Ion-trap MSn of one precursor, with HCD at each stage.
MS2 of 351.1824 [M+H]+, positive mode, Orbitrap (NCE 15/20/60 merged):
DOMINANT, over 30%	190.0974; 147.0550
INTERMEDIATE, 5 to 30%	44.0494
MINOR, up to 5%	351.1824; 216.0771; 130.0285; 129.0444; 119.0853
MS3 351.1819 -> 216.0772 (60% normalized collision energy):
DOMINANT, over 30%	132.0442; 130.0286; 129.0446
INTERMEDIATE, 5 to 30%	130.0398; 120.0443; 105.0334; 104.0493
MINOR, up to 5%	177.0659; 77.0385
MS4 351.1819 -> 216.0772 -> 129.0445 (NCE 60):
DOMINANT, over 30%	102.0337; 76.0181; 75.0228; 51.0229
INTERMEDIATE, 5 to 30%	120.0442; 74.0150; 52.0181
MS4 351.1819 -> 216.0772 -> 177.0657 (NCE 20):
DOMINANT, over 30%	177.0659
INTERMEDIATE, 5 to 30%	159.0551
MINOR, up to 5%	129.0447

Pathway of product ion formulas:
C20H23N4O2+ -(C9H13N)-> C11H10N3O2+ -(C3H5NO2)-> C8H5N2+
C20H23N4O2+ -(C9H13N)-> C11H10N3O2+ -(C2HN)-> C9H9N2O2+
{"formula": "C20H22N4O2", "smiles": "Cc1cccc(CCNC(=O)N(C)Cc2nc3ccccc3c(=O)[nH]2)c1"}
